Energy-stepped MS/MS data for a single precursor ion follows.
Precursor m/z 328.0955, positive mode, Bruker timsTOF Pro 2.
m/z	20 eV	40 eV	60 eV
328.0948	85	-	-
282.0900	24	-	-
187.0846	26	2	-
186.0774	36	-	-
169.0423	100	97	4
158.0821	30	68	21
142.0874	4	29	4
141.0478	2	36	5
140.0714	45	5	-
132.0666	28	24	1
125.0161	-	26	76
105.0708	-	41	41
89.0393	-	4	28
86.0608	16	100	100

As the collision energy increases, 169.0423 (C9H10ClO+) gives way to 86.0608 (C4H8NO+) as the dominant ion.
{"adduct": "[M+H]+", "formula": "C15H18ClNO5", "name": "4-[2-(2-chloro-5-methylphenoxy)propanoyl]morpholine-2-carboxylic acid", "smiles": "Cc1ccc(Cl)c(OC(C)C(=O)N2CCOC(C(=O)O)C2)c1"}
